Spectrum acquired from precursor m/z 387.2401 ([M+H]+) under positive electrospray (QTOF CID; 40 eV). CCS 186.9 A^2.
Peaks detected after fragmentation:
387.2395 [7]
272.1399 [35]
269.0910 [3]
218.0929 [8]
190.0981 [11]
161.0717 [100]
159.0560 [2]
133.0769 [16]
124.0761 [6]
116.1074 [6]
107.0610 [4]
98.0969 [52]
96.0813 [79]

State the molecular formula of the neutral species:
C21H30N4O3
What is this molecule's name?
4-(2-{4-[2-(pyrrolidin-1-yl)ethoxy]piperidin-1-yl}acetyl)-1,2,3,4-tetrahydroquinoxalin-2-one
Can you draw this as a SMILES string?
O=C1CN(C(=O)CN2CCC(OCCN3CCCC3)CC2)c2ccccc2N1
